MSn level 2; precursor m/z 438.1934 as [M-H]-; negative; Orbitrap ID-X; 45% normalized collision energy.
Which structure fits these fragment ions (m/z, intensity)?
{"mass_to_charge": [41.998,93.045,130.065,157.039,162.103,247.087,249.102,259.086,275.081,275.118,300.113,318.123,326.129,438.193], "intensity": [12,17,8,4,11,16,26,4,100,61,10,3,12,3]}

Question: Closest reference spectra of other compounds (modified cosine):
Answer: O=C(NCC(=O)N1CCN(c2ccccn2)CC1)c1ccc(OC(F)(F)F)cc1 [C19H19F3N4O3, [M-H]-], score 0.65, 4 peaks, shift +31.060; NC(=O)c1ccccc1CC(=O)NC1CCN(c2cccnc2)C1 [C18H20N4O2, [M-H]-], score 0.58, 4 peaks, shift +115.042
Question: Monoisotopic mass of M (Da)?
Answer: 439.2008
Question: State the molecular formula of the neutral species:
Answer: C26H25N5O2
Question: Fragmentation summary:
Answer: 275.081 C17H11N2O2-, 249.102 C16H13N2O-, 93.045 C5H5N2-
Question: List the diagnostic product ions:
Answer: 41.998 = cyanate
Question: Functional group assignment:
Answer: amide, benzene ring, pyridine, indole, piperazine
Question: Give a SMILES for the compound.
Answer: Cc1cccc(C(=O)Nc2c(C(=O)N3CCN(c4ccccn4)CC3)[nH]c3ccccc23)c1
